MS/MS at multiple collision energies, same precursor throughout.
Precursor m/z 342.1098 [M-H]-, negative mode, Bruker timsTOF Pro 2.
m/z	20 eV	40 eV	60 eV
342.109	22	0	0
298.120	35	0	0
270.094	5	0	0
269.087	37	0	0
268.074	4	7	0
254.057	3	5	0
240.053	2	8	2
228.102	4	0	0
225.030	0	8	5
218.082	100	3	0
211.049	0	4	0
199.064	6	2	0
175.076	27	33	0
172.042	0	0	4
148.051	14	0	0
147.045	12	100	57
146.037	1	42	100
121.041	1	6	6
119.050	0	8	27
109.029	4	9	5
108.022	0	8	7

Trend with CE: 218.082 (C12H12NO3-) dominant early, 146.037 (C7H4N3O-) dominant late.
formula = C17H17N3O5
smiles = CCOc1cccc2c1OCC(C(=O)Nc1ccn(CC(=O)O)n1)=C2
name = 2-[3-(8-ethoxy-2H-chromene-3-amido)-1H-pyrazol-1-yl]acetic acid
